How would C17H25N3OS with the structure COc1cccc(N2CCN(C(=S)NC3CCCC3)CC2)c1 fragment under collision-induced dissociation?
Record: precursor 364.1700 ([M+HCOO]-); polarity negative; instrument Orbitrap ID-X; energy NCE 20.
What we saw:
{"peaks": [[44.9977, 5], [191.1180, 8, "C11H15N2O-"], [318.1634, 100, "C17H24N3OS-"]]}
